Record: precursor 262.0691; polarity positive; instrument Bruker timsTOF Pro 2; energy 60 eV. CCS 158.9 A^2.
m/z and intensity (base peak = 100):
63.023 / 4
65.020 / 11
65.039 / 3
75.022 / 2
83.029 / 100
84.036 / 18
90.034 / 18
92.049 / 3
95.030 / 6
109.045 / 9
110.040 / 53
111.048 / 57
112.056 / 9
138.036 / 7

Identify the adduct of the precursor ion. [M+H]+
Determine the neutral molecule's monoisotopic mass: 261.0613
What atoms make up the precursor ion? C11H11F3NO3+
What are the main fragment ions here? 111.048 C6H6FN+; 110.040 C6H5FN+; 109.045 C7H6F+; 90.034 C6H4N+; 65.020 C2H3F2+
What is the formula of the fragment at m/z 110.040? C6H5FN+
If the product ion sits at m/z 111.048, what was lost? C5H5F2O3
Are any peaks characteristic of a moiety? 109.045 = fluorobenzyl
Molecular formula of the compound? C11H10F3NO3
rdbe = 6
Moieties: ester, amide, benzene ring, aryl fluoride
Putative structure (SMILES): C(=O)(OCC(F)F)c1cc(NC(C)=O)ccc1F
